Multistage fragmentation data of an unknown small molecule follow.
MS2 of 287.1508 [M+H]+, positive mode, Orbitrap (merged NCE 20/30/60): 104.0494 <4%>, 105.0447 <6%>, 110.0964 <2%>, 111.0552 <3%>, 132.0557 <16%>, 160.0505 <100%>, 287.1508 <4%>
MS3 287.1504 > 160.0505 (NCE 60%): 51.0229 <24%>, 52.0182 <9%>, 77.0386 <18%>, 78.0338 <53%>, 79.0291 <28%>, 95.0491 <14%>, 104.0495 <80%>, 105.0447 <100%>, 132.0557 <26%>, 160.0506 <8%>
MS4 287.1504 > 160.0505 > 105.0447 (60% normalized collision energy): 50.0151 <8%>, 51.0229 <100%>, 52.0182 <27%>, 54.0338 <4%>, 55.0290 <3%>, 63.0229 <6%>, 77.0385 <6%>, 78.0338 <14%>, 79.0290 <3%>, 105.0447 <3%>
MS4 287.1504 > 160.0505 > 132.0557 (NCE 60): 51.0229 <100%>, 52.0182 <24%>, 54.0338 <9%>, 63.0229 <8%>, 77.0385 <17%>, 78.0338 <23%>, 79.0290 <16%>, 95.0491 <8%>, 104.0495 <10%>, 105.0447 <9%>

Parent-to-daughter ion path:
C15H19N4O2+ -(C7H13NO)-> C8H6N3O+ -(C2HNO)-> C6H5N2+
C15H19N4O2+ -(C7H13NO)-> C8H6N3O+ -(CO)-> C7H6N3+
1. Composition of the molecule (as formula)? C15H18N4O2
2. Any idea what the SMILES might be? CC1(C)OCC2CC21NC(=O)c1cnn2ccc(N)cc12
